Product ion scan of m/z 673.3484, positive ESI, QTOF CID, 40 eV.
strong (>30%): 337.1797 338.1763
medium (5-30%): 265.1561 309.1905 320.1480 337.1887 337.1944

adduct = [2M+H]+
formula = C18H20N6O
fragments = 337.1797 C18H21N6O+, 320.1480 C18H18N5O+
rdbe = 12
smiles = Cc1c(C(=O)N2CCCC2CN)nnn1-c1cccc2ncccc12
